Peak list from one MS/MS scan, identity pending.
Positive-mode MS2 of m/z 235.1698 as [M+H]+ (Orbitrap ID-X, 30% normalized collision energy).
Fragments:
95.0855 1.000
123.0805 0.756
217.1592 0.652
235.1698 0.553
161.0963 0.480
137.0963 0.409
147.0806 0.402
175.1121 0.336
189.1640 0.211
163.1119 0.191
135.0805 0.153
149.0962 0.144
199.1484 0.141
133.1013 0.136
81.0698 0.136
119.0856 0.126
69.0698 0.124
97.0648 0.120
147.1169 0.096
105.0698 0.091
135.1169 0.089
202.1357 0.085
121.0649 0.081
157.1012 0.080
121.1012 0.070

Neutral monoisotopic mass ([M+H]+): 235.1698 - 1.0073 = 234.1625 Da
5 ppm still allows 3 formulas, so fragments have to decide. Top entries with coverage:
C8H22N6S -0.6 ppm, 21%
C15H22O2 +2.3 ppm, 96%
C12H23FO3 -2.6 ppm, 2%
The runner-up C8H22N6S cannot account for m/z 123.0805, which C15H22O2 explains as C8H11O+.
Of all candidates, C15H22O2 explains the product ions best (+2.3 ppm, RDBE 5).
Explaining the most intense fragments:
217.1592 C15H21O+, loss of water (H2O)
189.1640 C14H21+, loss of CH2O2
175.1121 C12H15O+, loss of C3H8O
163.1119 C11H15O+, loss of C4H8O
161.0963 C11H13O+, loss of C4H10O
147.0806 C10H11O+, loss of C5H12O
137.0963 C9H13O+, loss of C6H10O
123.0805 C8H11O+, loss of C7H12O
95.0855 C7H11+, loss of C8H12O2
These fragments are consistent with Isopetasol, C15H22O2 (CC(C)=C1CC2(C)C(=CC1=O)CCC(O)C2C).
How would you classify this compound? Lipids and lipid-like molecules > Prenol lipids > Sesquiterpenoids
Known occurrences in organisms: Petasites pyrenaicus, Petasites hybridus, Petasites fragrans, among others
